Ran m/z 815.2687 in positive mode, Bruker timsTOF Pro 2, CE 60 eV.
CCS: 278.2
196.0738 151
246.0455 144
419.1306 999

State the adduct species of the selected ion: [2M+Na]+. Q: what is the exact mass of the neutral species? 396.1398. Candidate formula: C21H18F2N4O2.
